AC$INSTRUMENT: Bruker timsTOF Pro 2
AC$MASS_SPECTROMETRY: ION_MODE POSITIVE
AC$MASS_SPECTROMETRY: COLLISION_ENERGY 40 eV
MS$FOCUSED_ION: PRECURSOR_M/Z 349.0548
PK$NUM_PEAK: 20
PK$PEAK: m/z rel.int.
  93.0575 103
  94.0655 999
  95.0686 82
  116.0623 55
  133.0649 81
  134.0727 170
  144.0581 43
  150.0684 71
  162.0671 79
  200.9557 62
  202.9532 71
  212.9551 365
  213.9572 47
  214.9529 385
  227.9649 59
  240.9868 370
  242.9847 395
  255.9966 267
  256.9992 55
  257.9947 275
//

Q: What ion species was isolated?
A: [M+H]+
Q: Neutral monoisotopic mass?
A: 348.0473
Q: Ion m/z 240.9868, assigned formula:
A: C10H10BrO2+
Q: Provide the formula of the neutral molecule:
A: C16H17BrN2O2
Q: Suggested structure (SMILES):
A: Brc1cc(CNCc2cccnc2)cc2c1OCCCO2
Q: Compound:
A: [(9-bromo-3,4-dihydro-2H-1,5-benzodioxepin-7-yl)methyl][(pyridin-3-yl)methyl]amine
